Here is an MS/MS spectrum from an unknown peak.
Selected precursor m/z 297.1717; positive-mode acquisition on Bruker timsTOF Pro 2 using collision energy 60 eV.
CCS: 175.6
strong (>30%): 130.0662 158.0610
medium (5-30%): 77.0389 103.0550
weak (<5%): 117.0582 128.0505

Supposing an [M+H]+ ion, M works out to 297.1717 - 1.0073 = 296.1644 Da.
Accurate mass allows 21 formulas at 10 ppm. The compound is C17H20N4O (+2.4 ppm, 10 rings plus double bonds).
Product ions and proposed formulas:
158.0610 C10H8NO+, loss of C7H13N3
130.0662 C9H8N+, loss of C8H13N3O; indolylmethyl (quinolinium)
128.0505 C9H6N+, loss of C8H15N3O
77.0389 C6H5+, loss of C11H16N4O; phenyl
Pretty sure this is N-[3-(1H-imidazol-1-yl)-2-methylpropyl]-2-methyl-1H-indole-3-carboxamide, C17H20N4O, SMILES Cc1[nH]c2ccccc2c1C(=O)NCC(C)Cn1ccnc1.
